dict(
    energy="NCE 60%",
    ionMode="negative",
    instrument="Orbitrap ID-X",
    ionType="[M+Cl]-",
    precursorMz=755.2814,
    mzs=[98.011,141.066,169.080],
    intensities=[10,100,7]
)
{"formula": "C37H48N6O5S2", "fragments": "169.080 C8H13N2S-", "class": "Amino acids, peptides, and analogues", "groups": "amide, alcohol, urea, carbamate, benzene ring, thiazole", "smiles": "CC(C)c1nc(CN(C)C(=O)NC(C(=O)NC(Cc2ccccc2)CC(O)C(Cc2ccccc2)NC(=O)OCc2cncs2)C(C)C)cs1", "name": "ritonavir"}
